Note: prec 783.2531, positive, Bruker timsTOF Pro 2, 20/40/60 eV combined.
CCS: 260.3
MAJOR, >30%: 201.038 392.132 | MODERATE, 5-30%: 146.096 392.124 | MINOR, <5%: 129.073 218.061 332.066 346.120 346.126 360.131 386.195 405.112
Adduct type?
[2M+H]+
Formula:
C20H19F2NO5
Elucidated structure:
c1(OC(F)F)cc(C(=O)N2C(C(=O)O)CCC2c2ccccc2)ccc1OC
Name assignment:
(5S)-1-[3-(difluoromethoxy)-4-methoxybenzoyl]-5-phenylpyrrolidine-2-carboxylic acid
